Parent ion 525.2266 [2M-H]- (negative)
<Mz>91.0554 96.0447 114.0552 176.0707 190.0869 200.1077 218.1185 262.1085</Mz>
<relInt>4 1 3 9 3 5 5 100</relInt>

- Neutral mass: 263.1158
- What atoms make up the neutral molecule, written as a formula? C14H17NO4
- RDB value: 7
- What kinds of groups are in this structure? carboxylic acid; amide; benzene ring
- Connectivity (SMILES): O=C(O)c1cccc(CCNC(=O)C2CCCO2)c1
- Instrument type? Bruker timsTOF Pro 2
- Which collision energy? stepped 20/40/60 eV
